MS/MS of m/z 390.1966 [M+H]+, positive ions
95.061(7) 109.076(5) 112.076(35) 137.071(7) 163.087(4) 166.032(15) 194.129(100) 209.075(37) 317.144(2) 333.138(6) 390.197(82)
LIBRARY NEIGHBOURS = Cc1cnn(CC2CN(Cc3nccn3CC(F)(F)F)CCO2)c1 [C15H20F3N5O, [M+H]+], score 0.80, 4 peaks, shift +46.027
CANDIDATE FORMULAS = C16H34ClFNO4P (-1.2 ppm), C13H26F3N5O5 (+1.8 ppm), C19H27N5O2S (+2.0 ppm), C16H31ClF3N3S (+3.6 ppm), C14H28ClN9S (+4.2 ppm); 77 CHNOPSFCl formulas within 10 ppm
FORMULA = C19H27N5O2S
GROUPS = amide, tertiary amine, thioether, pyridine, morpholine, pyrazole
SMILES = N1(C)CCOC(CN(C)C(=O)c2ncccc2CSC)C1c1cnn(C)c1
INSTRUMENT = Bruker timsTOF Pro 2
COLLISION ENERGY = 20 eV
CCS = 190.2
